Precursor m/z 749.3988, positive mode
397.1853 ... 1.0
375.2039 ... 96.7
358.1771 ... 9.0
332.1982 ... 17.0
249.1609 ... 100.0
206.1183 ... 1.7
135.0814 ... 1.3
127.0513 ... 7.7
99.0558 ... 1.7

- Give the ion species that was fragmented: [2M+H]+
- what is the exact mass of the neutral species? 374.1954
- What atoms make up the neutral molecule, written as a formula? C19H26N4O4
- Key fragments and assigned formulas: 332.1982 C18H26N3O3+; 249.1609 C14H21N2O2+; 127.0513 C5H7N2O2+
- Rings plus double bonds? 9
- Name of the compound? (1-{4-[2-(3,5-dimethylphenoxy)acetyl]piperazine-1-carbonyl}cyclopropyl)urea
- Suggested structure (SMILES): Cc1cc(C)cc(OCC(=O)N2CCN(C(=O)C3(NC(N)=O)CC3)CC2)c1
- Which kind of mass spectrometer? Bruker timsTOF Pro 2
- Which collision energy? stepped 20/40/60 eV
- CCS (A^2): 259.6
